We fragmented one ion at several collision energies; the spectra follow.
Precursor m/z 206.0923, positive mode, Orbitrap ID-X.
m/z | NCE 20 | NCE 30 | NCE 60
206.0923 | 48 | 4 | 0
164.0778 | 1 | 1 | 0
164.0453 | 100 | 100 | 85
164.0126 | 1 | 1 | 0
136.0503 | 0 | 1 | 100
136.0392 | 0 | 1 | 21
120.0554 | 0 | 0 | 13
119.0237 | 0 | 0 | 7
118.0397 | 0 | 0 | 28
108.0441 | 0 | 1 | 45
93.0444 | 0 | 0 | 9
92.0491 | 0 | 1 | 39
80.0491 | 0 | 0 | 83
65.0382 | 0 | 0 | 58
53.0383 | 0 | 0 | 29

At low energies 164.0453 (C7H6N3O2+) dominates the spectrum; 136.0503 (C6H6N3O+) does so at high energies.
1. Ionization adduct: [M+H]+
2. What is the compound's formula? C10H11N3O2
3. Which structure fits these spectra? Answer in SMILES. CC(C)n1ncc2cc(C(=O)O)cnc21
